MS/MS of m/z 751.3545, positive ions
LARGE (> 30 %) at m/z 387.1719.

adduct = [2M+Na]+
formula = C19H28N2O3S
instrument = Bruker timsTOF Pro 2
collision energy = stepped 20/40/60 eV
ccs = 278.3
